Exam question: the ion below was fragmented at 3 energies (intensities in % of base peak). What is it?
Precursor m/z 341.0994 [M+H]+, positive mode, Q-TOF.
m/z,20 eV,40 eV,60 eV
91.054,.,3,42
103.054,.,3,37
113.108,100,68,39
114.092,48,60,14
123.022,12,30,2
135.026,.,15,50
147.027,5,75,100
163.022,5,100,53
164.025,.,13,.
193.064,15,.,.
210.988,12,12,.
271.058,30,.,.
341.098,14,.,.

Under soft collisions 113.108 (C6H13N2+) leads; under hard collisions 147.027 (C9H7S+) leads.
Question: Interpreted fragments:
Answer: 271.058 C11H15N2O2S2+; 210.988 C9H7O2S2+; 193.064 C6H13N2O3S+; 147.027 C9H7S+; 135.026 C8H7S+; 123.022 C2H7N2O2S+; 114.092 C6H12NO+; 113.108 C6H13N2+
Question: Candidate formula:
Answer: C15H20N2O3S2
Question: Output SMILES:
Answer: Cc1sc2ccccc2c1S(=O)(=O)NCCNC(=O)C(C)C
